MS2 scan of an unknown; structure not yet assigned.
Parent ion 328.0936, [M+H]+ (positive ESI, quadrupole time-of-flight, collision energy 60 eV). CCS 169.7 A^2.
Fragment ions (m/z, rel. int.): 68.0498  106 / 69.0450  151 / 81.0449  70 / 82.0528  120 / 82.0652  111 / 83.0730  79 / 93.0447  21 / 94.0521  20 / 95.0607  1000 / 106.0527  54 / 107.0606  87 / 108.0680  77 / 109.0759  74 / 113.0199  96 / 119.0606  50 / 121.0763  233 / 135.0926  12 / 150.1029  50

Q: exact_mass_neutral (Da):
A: 327.0853
Q: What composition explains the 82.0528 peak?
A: C4H6N2+
Q: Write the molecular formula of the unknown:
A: C14H15F2N3O2S
Q: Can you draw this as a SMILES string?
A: O=S(=O)(c1cc(F)cc(F)c1)N1CCCC(c2ncc[nH]2)C1
Q: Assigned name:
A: 1-(3,5-difluorobenzenesulfonyl)-3-(1H-imidazol-2-yl)piperidine
